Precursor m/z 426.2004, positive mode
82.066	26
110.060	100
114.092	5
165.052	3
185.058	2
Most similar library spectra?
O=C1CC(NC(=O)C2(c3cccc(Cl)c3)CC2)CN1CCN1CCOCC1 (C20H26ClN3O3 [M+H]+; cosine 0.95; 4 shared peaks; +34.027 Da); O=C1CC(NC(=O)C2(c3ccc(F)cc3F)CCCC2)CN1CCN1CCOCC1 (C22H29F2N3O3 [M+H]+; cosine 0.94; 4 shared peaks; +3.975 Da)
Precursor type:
[M+H]+
What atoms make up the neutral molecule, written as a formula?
C21H26F3N3O3
Identify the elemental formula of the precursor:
C21H27F3N3O3+
Identify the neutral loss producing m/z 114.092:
C15H15F3N2O2
What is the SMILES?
O=C1CC(NC(=O)C2(c3cccc(C(F)(F)F)c3)CC2)CN1CCN1CCOCC1
Instrument:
Bruker timsTOF Pro 2
Energy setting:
60 eV
CCS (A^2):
198.1
